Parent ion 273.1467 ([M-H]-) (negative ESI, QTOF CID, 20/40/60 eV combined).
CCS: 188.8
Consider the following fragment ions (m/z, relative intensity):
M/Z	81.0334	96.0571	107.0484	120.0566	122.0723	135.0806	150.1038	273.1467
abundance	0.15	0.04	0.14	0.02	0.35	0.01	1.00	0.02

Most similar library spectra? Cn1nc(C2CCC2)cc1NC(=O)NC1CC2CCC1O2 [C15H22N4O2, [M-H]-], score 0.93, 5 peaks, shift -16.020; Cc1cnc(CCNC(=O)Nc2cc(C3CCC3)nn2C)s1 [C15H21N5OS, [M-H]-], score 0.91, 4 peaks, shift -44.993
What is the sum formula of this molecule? C13H18N6O
PRECURSOR_FORMULA: C13H17N6O-
Predicted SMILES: Cn1ccc(NC(=O)Nc2cc(C3CCC3)nn2C)n1
